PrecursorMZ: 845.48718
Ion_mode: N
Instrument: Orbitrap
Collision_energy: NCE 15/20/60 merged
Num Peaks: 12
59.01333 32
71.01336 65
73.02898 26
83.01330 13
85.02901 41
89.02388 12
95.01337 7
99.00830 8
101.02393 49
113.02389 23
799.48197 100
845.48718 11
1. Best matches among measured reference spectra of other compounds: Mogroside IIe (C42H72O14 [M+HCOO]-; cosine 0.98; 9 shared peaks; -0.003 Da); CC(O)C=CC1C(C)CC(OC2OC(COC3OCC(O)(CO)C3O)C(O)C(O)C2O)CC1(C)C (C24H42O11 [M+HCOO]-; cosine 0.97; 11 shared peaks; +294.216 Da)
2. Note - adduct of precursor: [M+HCOO]-
3. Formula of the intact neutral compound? C42H72O14
4. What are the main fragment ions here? 799.48197 C42H71O14-, 101.02393 C4H5O3-, 85.02901 C4H5O2-, 71.01336 C3H3O2-, 59.01333 C2H3O2-
5. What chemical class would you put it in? Steroidal glycosides
6. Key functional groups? alcohol, glycoside, steroid-type tetracycle
7. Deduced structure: CC(CCC(O)C(C)(C)O)C1CCC2(C)C3CC=C4C(CCC(OC5OC(COC6OC(CO)C(O)C(O)C6O)C(O)C(O)C5O)C4(C)C)C3(C)C(O)CC12C
8. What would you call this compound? Mogroside II-A2
